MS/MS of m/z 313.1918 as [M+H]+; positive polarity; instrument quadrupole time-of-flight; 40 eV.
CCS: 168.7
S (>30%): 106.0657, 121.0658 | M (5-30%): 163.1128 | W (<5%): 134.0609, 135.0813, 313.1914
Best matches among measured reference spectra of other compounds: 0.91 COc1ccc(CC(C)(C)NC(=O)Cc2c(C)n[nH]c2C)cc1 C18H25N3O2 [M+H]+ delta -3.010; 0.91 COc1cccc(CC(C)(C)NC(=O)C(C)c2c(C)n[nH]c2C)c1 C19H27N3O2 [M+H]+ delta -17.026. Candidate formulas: C19H24N2O2 (+2.4 ppm), C17H29O3P (-2.9 ppm), C9H22F2N8O2 (+3.7 ppm), C15H30ClFO3 (-7.1 ppm); 26 CHNOPSFCl formulas within 10 ppm. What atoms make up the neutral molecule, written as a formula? C19H24N2O2. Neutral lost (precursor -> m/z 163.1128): C8H10N2O. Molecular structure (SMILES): COc1ccc(C(C)C(C)NC(=O)CCc2ccncc2)cc1.
